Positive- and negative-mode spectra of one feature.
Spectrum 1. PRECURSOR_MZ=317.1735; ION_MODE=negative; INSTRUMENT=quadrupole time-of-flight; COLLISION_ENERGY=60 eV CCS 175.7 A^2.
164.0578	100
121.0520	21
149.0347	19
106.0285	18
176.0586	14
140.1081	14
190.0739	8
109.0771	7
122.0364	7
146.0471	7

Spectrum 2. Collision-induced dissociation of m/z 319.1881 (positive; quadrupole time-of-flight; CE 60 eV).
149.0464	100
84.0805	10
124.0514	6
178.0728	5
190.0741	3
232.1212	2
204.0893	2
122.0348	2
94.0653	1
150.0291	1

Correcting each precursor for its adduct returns 318.1808 from 317.1735 as [M-H]-, 318.1808 from 319.1881 as [M+H]+.
FORMULA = C15H22N6O2
FRAGMENTS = from the [M+H]+ precursor, 178.0728 C7H8N5O+; 149.0464 C6H5N4O+; 84.0805 C5H10N+
NAME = 1-{1-methyl-4-oxo-1H,4H,5H-pyrazolo[3,4-d]pyrimidin-6-yl}-N-propylpiperidine-3-carboxamide
SMILES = CCCNC(=O)C1CCCN(c2nc3c(cnn3C)c(=O)[nH]2)C1
